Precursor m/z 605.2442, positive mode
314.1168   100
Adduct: [2M+Na]+
Formula: C16H18FNO3
Fragments: 314.1168 C16H18FNNaO3+
Instrument: Bruker timsTOF Pro 2
Collision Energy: 40 eV
Ccs: 232.6
